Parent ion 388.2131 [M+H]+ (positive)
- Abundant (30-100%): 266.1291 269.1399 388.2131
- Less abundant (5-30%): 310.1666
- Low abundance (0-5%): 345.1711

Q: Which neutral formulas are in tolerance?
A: C15H26F5N5O (+0.2 ppm), C23H25N5O (-0.2 ppm), C17H32F3NO3S (+0.8 ppm), C20H26FN5O2 (-3.2 ppm), C12H28ClF2N9O (-3.9 ppm); 29 CHNOPSFCl formulas within 5 ppm
Q: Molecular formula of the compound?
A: C23H25N5O
Q: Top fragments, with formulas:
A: 310.1666 C17H20N5O+, 269.1399 C15H17N4O+, 266.1291 C16H16N3O+
Q: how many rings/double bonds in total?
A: 14
Q: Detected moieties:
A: amide; secondary amine; benzene ring; pyridine; piperazine
Q: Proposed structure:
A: O=C(NCCc1cccnc1)c1cccnc1N1CCNC(c2ccccc2)C1
Q: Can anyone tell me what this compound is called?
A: 2-(3-PHENYLPIPERAZIN-1-YL)-N-[2-(PYRIDIN-3-YL)ETHYL]PYRIDINE-3-CARBOXAMIDE
Q: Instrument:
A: Orbitrap ID-X
Q: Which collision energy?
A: NCE 20
